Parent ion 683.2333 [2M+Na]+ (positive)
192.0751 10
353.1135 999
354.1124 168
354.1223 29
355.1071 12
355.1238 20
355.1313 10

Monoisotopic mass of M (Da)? 330.1216
Predicted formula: C17H18N2O5
Instrument: Bruker timsTOF Pro 2
Collision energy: 40 eV
CCS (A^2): 275.5
